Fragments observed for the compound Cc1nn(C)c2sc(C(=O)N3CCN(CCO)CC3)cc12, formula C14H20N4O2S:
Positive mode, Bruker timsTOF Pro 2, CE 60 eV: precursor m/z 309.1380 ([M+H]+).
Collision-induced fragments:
110.0069 = 100%
179.0281 = 56%
151.0331 = 8%
68.9812 = 7%
66.0350 = 3%
Ion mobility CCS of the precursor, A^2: 180.0
